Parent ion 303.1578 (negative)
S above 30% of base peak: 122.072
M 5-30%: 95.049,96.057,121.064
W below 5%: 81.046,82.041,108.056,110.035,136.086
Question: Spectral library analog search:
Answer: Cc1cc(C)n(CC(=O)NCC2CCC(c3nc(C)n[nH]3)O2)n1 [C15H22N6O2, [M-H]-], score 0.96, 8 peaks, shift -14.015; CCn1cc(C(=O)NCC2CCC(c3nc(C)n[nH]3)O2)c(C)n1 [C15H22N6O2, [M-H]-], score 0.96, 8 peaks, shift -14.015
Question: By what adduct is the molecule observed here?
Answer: [M-H]-
Question: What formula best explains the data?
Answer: C14H20N6O2
Question: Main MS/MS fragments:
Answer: 122.072 C6H8N3-; 96.057 C4H6N3-; 95.049 C6H7O-
Question: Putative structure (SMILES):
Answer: Cc1n[nH]c(C2CCC(CNC(=O)Cn3nccc3C)O2)n1
Question: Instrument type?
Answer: Bruker timsTOF Pro 2
Question: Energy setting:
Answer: 60 eV
Question: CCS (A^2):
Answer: 171.6
